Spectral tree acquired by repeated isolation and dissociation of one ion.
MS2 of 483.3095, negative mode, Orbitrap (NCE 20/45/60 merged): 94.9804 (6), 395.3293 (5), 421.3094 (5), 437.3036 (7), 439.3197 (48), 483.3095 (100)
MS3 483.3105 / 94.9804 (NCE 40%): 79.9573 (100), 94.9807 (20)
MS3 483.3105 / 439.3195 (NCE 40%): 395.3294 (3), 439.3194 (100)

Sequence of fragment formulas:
C30H43O5-, minus CO2 gives C29H43O3-
adduct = [M-H]-
formula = C30H44O5
smiles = C=C(C)C1CCC2(C(=O)O)CCC3(C(=O)O)C(CCC4C5(C)CCC(=O)C(C)(C)C5CCC43C)C12
reported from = Heteropanax fragrans, Gouania microcarpa
